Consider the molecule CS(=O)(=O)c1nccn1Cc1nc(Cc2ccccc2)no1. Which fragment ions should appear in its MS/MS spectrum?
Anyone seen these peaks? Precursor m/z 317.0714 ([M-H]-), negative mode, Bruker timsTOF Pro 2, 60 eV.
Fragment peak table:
- High, above 30% of base peak: 145.0081 [C4H5N2O2S-] 129.9845 [C3H2N2O2S-] 82.0176 [C3H2N2O-]
- Low, below 5%: 184.9980 147.0312 [C6H3N4O-] 78.9846 [CH3O2S-]
Ion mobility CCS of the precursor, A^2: 174.1
